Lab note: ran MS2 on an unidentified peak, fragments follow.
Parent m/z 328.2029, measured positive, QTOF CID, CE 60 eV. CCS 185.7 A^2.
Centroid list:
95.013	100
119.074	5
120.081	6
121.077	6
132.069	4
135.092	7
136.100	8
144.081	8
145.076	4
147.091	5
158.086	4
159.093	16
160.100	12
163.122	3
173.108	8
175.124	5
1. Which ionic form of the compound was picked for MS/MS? [M+H]+
2. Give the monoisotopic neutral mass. 327.1947
3. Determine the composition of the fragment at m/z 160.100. C10H12N2+
4. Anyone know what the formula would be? C19H25N3O2
5. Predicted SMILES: Cc1c(NC2CCN(C(=O)c3ccoc3)CC2)cccc1N(C)C
